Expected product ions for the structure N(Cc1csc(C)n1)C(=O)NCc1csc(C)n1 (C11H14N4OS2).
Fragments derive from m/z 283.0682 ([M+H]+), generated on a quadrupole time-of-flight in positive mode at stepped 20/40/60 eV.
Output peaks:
**abundant (30-100%)** 112.0227 [C5H6NS+] 129.0491 [C5H9N2S+]
**less abundant (5-30%)** 70.9965 155.0281 [C6H7N2OS+]
